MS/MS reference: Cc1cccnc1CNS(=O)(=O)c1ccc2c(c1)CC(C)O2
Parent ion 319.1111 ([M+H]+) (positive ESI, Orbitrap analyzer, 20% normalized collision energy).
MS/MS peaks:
strong (>30%): 185.038 319.111
medium (5-30%): 124.076 197.027 301.101
weak (<5%): 162.974 180.984
